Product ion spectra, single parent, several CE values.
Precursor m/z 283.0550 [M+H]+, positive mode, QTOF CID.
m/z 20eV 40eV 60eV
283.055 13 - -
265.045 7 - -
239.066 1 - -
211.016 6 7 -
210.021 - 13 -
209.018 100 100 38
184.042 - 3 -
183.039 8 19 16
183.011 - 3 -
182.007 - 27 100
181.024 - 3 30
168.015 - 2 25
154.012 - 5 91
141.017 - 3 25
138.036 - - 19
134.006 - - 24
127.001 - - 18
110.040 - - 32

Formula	C12H11FN2O3S
Smiles	O=C(O)C(C)C(=O)Nc1nc2c(C)c(F)ccc2s1
